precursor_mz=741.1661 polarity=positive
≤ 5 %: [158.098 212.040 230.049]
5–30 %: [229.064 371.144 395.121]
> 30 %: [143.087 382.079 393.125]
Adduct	[2M+Na]+
Neutral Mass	359.0893
Formula	C15H13F4N3O3
Smiles	c1c(C(=O)NC(c2ccc(OC)c(F)c2)C(F)(F)F)nn2c1OCC2
Instrument	Bruker timsTOF Pro 2
Collision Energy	40 eV
Ccs	262.1
